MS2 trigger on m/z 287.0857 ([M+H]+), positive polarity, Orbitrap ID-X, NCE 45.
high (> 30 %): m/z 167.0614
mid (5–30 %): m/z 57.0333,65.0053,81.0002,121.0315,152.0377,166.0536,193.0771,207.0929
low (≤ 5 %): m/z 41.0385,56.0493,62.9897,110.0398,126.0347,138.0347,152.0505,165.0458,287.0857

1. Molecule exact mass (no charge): 286.0787
2. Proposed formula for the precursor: C12H16FN2O3S+
3. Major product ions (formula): 167.0614 C8H8FN2O+, 121.0315 C4H9O2S+, 65.0053 CH5OS+
4. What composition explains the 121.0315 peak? C4H9O2S+
5. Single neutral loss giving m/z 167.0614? C4H8O2S
6. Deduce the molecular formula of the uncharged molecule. C12H15FN2O3S
7. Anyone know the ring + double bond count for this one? 6
8. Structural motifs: sulfone, benzene ring, aryl fluoride
9. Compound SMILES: CC(CS(C)(=O)=O)N(C)c1nc2c(F)cccc2o1
10. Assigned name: 4-fluoro-N-(1-methanesulfonylpropan-2-yl)-N-methyl-1,3-benzoxazol-2-amine
